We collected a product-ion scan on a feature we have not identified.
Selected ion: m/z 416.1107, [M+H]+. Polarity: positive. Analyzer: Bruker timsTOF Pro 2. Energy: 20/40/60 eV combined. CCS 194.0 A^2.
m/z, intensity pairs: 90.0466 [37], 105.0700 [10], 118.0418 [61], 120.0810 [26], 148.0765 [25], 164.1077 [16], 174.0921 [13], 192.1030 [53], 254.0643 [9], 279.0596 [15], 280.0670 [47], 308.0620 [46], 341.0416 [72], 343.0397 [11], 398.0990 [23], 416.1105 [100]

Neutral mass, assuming [M+H]+: 416.1107 - 1.0073 = 415.1034 Da.
Formula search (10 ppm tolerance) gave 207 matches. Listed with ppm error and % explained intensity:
C19H21Cl2F2N3O +1.1 ppm, 98%
C12H14F5N7O4 +1.6 ppm, 98%
C18H15F2N7OS +1.8 ppm, 98%
C20H21N3O3S2 +2.4 ppm, 98%
Explained-intensity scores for C20H21N3O3S2 and C12H14F5N7O4 are indistinguishable; the molecular formula is C20H21N3O3S2 (+2.4 ppm, RDBE 12).
Key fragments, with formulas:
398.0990 C20H20N3O2S2+, loss of water (H2O)
341.0416 C17H13N2O2S2+, loss of C3H9NO
192.1030 C11H14NO2+, loss of C9H8N2OS2
164.1077 C10H14NO+, loss of C10H8N2O2S2
148.0765 C9H10NO+, loss of C11H12N2O2S2
120.0810 C8H10N+, loss of C12H12N2O3S2
90.0466 C7H6+, loss of C13H16N3O3S2
We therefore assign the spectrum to C1CCc2c1sc1nc(SCc3ccc(C(=O)NCCCO)cc3)[nH]c(=O)c21, a compound of formula C20H21N3O3S2.
Positional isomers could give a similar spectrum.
